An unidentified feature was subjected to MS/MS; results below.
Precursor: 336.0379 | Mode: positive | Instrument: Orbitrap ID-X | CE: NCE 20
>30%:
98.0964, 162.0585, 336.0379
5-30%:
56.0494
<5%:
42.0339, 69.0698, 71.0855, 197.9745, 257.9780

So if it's [M+H]+, the molecule itself is 336.0379 - 1.0073 = 335.0306 Da.
The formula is C11H18BrN3O2S (+0.9 ppm, RDBE 4).
Explaining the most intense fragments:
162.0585 C6H12NO2S+, loss of C5H7BrN2
98.0964 C6H12N+, loss of C5H7BrN2O2S
71.0855 C5H11+, loss of C6H8BrN3O2S
56.0494 C3H6N+, loss of C8H13BrN2O2S
42.0339 C2H4N+, loss of C9H15BrN2O2S
Fragment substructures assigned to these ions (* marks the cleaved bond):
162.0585 *S(=O)(=O)N1CCC(C)CC1
98.0964 *N1CCC(C)CC1
Final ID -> Cc1nn(S(=O)(=O)N2CCC(C)CC2)c(C)c1Br | C11H18BrN3O2S
